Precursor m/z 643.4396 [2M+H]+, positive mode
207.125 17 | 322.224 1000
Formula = C16H27N5O2
Fragments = 322.224 C16H28N5O2+
Rdbe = 6
Smiles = CC(C)c1nnc2n1CC(NC(=O)N1CCCC1CCO)CC2
Instrument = Bruker timsTOF Pro 2
Collision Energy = 20 eV
Ccs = 258.1
